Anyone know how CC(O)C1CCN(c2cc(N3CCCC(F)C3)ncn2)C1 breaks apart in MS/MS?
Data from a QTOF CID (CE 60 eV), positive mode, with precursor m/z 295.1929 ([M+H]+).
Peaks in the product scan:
	135.068 : 49
	153.083 : 17
	161.084 : 73
	175.099 : 17
	189.114 : 100
	201.114 : 21 (C11H13N4+)
	203.130 : 38
	209.121 : 65 (C10H14FN4+)
	221.140 : 32 (C11H17N4O+)
	227.129 : 17 (C13H15N4+)
	229.145 : 36 (C13H17N4+)
	247.156 : 31 (C13H19N4O+)
CCS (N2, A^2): 172.4
